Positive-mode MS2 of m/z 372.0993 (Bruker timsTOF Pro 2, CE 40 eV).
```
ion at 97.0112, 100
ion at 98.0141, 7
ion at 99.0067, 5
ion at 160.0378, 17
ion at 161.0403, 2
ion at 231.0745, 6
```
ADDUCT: [M+H]+
CANDIDATE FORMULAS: C16H16F3N3O2S (+1.3 ppm), C12H23FN3O3PS2 (+4.8 ppm), C8H21ClF3N7S2 (-5.5 ppm), C9H16F6N5O2P (-6.9 ppm), C18H15ClFN5O (-7.8 ppm); 130 CHNOPSFCl formulas within 10 ppm
FORMULA: C16H16F3N3O2S
FRAGMENTS: 231.0745 C10H10F3N2O+, 160.0378 C7H5F3N+
NAME: 2-[methyl({[(2,3,4-trifluorophenyl)carbamoyl]methyl})amino]-N-[(thiophen-2-yl)methyl]acetamide
SMILES: O=C(CN(C)CC(=O)NCc1cccs1)Nc1ccc(F)c(F)c1F
